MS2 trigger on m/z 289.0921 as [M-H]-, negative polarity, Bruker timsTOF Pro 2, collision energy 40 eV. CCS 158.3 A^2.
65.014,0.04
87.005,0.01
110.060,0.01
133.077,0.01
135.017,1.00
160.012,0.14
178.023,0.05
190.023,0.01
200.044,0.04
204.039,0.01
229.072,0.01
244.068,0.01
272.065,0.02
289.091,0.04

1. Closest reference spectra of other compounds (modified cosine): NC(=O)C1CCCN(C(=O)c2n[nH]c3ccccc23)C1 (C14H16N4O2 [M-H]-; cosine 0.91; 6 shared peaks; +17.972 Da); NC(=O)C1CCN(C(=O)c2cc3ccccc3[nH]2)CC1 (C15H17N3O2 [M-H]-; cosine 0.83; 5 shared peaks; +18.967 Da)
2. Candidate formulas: C11H13F3N4O2 (+1.1 ppm), C10H20F2O5S (-2.0 ppm), C13H20ClFN2S (-9.0 ppm), C17H11FN4 (+9.0 ppm); 36 CHNOPSFCl formulas within 10 ppm
3. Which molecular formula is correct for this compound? C11H13F3N4O2
4. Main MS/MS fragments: 200.044 C8H5F3N3-, 178.023 C5H3F3N3O-, 160.012 C5HF3N3-, 135.017 C4H2F3N2-, 65.014 C3HN2-
5. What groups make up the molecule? amide; piperidine; pyrazole; trifluoromethyl
6. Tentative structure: NC(=O)C1CCCN(C(=O)c2cc(C(F)(F)F)[nH]n2)C1
